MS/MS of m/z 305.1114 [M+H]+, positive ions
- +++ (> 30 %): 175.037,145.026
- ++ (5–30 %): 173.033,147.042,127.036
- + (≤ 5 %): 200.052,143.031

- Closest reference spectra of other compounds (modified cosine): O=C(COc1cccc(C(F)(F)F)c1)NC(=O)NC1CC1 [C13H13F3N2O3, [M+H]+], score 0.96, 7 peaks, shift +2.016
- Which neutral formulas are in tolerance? C13H15F3N2O3 (+2.1 ppm), C7H18ClFN6O4 (-6.9 ppm), C21H14F2 (-7.3 ppm); 47 CHNOPSFCl formulas within 10 ppm
- Provide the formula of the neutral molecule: C13H15F3N2O3
- Give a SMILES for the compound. CCCNC(=O)NC(=O)COc1cccc(C(F)(F)F)c1
- Instrument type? Bruker timsTOF Pro 2
- Energy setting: 40 eV
- Collision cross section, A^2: 170.1
